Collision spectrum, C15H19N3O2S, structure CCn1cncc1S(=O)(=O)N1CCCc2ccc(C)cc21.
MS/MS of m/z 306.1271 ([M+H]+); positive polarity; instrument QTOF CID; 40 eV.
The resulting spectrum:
68.0375=71, 69.0453=268, 82.0531=34, 87.0016=133, 97.0765=697, 114.9965=417, 129.0700=55, 130.0661=188, 131.0733=706, 144.0810=49, 146.0968=999, 161.0382=381
